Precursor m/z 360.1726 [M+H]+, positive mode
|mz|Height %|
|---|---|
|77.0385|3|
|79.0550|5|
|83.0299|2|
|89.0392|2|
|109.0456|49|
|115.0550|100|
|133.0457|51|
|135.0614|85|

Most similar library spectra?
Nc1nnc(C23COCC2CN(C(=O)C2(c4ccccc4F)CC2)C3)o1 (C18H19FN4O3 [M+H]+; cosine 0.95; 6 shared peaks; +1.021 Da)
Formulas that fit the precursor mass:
C19H22FN3O3 (+2.2 ppm), C13H24F3N3O5 (-4.1 ppm), C12H25N9S2 (-5.9 ppm), C17H22ClN7 (+7.8 ppm), C17H30NO3PS (-8.6 ppm); 65 CHNOPSFCl formulas within 10 ppm
Elemental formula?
C19H22FN3O3
Can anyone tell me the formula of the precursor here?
C19H23FN3O3+
Annotation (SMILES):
Cc1noc(C2CC(O)C(CNC(=O)C3(c4ccccc4F)CC3)C2)n1
Which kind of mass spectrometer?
Bruker timsTOF Pro 2
Which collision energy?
60 eV
CCS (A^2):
187.9
